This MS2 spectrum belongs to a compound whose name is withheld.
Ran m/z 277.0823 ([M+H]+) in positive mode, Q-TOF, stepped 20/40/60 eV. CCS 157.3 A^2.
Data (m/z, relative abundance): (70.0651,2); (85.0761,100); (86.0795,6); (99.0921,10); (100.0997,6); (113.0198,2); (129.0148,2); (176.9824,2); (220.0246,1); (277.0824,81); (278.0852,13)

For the [M+H]+ case the neutral comes to 277.0823 - 1.0073 = 276.0750 Da.
Of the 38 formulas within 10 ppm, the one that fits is C11H14F2N2O2S (+2.2 ppm, RDBE 5).
Working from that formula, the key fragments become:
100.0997 C5H12N2+, loss of C6H3F2O2S
99.0921 C5H11N2+, loss of C6H4F2O2S
85.0761 C4H9N2+, loss of C7H6F2O2S
Substructures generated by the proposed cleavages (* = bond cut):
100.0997 *N1CCNC(C)C1
99.0921 *N1CCNC(C)C1
85.0761 *C1CN(*)CCN1
Assigned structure CC1CN(S(=O)(=O)c2ccc(F)cc2F)CCN1; molecular formula C11H14F2N2O2S.
